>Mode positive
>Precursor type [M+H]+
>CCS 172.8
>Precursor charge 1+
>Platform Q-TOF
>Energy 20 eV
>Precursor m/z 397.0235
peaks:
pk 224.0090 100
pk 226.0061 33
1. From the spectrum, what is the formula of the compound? C14H12ClF3N2O4S
2. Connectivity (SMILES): C(F)(F)(F)c1cc(Cl)c(=O)n(CCOc2ccc(S(N)(=O)=O)cc2)c1
